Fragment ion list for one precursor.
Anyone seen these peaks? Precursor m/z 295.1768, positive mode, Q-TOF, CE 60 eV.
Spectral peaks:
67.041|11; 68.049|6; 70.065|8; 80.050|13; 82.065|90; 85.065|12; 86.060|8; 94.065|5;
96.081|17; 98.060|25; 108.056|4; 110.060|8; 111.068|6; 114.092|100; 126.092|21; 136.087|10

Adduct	[M+H]+
Precursor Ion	C14H23N4O3+
Diagnostic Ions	70.065 = pyrrolinium (proline/pyrrolidine immonium)
Formula	C14H22N4O3
Groups	amide; methoxy; tertiary amine; pyrrolidine
Smiles	c1(C2CC2)nc(CN2CCCC2(COC)C(=O)NC)no1
